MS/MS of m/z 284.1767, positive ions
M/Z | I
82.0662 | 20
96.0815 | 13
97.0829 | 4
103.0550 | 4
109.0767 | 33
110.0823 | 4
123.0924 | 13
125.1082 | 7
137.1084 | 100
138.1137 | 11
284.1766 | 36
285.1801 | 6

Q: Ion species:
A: [M+H]+
Q: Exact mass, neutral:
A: 283.1685
Q: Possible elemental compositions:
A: C9H23ClFN7 (+2.4 ppm), C17H21N3O (+3.4 ppm), C13H27ClFNO2 (-7.1 ppm); 14 CHNOPSFCl formulas within 10 ppm
Q: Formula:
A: C17H21N3O
Q: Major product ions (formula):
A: 137.1084 C8H13N2+, 125.1082 C7H13N2+, 123.0924 C7H11N2+, 109.0767 C6H9N2+, 103.0550 C8H7+
Q: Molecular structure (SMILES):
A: CCn1nc(C)c(CNC(=O)C2Cc3ccccc32)c1C
Q: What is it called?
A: N-[(1-ethyl-3,5-dimethyl-1H-pyrazol-4-yl)methyl]bicyclo[4.2.0]octa-1,3,5-triene-7-carboxamide
Q: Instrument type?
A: Bruker timsTOF Pro 2
Q: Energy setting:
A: 20/40/60 eV combined
Q: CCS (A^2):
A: 171.0
